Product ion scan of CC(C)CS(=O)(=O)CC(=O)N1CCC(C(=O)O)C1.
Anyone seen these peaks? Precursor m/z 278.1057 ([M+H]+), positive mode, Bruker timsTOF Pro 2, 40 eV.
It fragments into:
Dominant (>30%): 98.0604 112.0767 | Intermediate (5-30%): 70.0660 87.0322 114.0561 116.0718 140.0719 157.0744
CCS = 161.2
